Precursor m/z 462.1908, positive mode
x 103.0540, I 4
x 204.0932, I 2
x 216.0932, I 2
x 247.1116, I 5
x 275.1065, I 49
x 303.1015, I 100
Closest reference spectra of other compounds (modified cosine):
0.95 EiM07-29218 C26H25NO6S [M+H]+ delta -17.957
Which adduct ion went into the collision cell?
[M+H]+
Formula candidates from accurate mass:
C15H34Cl2N7O3P (-0.6 ppm), C27H27NO6 (-0.7 ppm), C18H29FN5O6P (-0.9 ppm), C13H29F6N7S2 (+1.1 ppm), C23H29ClFN5S (+4.1 ppm); 97 CHNOPSFCl formulas within 5 ppm
MolecularFormula:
C27H27NO6
Which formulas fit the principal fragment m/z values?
303.1015 C20H15O3+; 275.1065 C19H15O2+; 247.1116 C18H15O+
Name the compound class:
Organoheterocyclic compounds / Benzofurans
Putative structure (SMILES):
Cc1c(CC(=O)NC(CC(C)C)C(=O)O)c(=O)oc2cc3oc(C)c(-c4ccccc4)c3cc12
Which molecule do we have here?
EiM07-29288
Instrument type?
Orbitrap ID-X
Which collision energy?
NCE 60
